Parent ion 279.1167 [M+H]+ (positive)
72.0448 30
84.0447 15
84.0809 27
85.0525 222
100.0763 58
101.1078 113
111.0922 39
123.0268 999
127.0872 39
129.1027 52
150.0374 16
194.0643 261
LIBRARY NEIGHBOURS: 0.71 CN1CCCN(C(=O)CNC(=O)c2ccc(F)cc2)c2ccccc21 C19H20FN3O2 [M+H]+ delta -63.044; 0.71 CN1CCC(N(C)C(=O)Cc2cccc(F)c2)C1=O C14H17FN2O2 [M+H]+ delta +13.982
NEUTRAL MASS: 278.1089
FORMULA: C14H18N2O2S
SMILES: CCC1C(=O)NCCN1C(=O)CSc1ccccc1
INSTRUMENT: Bruker timsTOF Pro 2
COLLISION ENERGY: 40 eV
CCS: 160.3
